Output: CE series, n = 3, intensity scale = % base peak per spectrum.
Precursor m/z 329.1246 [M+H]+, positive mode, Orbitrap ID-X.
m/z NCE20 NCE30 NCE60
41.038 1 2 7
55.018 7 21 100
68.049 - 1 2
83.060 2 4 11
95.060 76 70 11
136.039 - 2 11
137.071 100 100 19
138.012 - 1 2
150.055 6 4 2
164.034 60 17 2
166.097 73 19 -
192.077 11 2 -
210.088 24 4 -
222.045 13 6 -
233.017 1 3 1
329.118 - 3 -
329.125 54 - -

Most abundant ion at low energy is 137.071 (C7H9N2O+); at high energy it is 55.018 (C3H3O+).
Fragments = 192.077 C9H10N3O2+; 166.097 C8H12N3O+; 164.034 C8H6NO3+; 137.071 C7H9N2O+; 136.039 C7H6NO2+; 95.060 C5H7N2+; 83.060 C4H7N2+; 55.018 C3H3O+
Formula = C16H16N4O4
Smiles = O=C(Nc1ccc2c(c1)OCO2)N1CC(c2nc(C3CC3)no2)C1
